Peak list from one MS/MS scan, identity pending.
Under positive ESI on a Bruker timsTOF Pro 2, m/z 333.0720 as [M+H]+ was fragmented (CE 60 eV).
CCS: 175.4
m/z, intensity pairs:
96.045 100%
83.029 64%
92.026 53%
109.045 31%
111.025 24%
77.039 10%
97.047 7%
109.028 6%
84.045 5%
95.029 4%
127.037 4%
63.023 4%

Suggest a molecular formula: C13H14F2N2O4S
Assigned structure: Cc1cnc(CNS(=O)(=O)c2ccc(OCC(F)F)cc2)o1
Annotated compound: 4-(2,2-difluoroethoxy)-N-[(5-methyl-1,3-oxazol-2-yl)methyl]benzene-1-sulfonamide
